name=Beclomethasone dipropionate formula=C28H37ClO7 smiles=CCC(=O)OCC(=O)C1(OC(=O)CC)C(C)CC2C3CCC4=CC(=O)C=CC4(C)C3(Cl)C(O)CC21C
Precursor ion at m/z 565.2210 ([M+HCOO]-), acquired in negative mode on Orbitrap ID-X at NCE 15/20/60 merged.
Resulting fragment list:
519.2147 / 187, 80.9745 / 999, 44.9979 / 106
